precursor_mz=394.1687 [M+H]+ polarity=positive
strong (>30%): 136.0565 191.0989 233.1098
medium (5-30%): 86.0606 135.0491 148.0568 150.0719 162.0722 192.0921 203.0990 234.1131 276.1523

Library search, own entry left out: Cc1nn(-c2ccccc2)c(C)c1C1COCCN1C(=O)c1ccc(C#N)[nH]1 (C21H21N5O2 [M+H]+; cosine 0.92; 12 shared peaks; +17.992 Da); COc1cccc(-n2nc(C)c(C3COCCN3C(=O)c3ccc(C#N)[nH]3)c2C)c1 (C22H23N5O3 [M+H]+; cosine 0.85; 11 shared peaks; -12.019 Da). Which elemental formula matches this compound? C21H20FN5O2. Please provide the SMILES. Cc1nn(-c2ccccc2F)c(C)c1C1COCCN1C(=O)c1ccc(C#N)[nH]1. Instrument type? Bruker timsTOF Pro 2. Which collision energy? 60 eV. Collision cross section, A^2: 197.9.
